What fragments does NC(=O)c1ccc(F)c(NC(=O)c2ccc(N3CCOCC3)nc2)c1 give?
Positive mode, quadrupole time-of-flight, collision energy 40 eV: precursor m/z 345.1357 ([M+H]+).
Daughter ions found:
up to 5%: 119.0611 161.0716 264.0784
5 to 30%: 147.0562 189.0665 272.0835 [C14H11FN3O2+] 284.0837 [C15H11FN3O2+] 300.1165 [C16H15FN3O2+] 301.1114 [C15H14FN4O2+] 328.1095 [C17H15FN3O3+]
over 30%: 191.0820 [C10H11N2O2+]
